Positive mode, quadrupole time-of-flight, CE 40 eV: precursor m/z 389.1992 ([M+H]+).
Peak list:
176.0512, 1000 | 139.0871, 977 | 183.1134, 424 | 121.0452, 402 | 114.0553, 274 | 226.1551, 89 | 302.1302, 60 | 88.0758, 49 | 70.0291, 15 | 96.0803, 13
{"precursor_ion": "C20H26FN4O3+", "neutral_losses": "C4H9NO (morpholine) to 302.1302", "formula": "C20H25FN4O3", "smiles": "O=C(NC1CCN(Cc2ncc(-c3cccc(F)c3)o2)CC1)N1CCOCC1"}
